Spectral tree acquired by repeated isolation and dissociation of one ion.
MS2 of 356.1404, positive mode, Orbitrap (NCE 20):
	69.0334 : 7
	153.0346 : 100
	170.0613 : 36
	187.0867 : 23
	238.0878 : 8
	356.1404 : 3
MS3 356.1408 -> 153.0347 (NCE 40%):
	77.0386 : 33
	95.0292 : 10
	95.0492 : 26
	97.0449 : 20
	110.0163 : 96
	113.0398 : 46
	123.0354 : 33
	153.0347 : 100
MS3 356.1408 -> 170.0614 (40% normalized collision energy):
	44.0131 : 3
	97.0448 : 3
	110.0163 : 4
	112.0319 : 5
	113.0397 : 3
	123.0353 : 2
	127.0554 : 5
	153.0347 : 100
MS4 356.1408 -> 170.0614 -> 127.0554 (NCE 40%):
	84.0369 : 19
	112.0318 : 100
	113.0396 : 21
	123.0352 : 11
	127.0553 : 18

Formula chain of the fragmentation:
C19H19FN3O3+ -(C11H13N3O)-> C8H6FO2+
C19H19FN3O3+ -(C11H10N2O)-> C8H9FNO2+ -(CHNO)-> C7H8FO+
ADDUCT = [M+H]+
FORMULA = C19H18FN3O3
SMILES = O=C(NCC(C)c1nc(-c2ccccc2)no1)c1ccc(OC)cc1F
